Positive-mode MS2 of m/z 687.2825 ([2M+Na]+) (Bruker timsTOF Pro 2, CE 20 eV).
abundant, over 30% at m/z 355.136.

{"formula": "C14H19F3N4O2"}
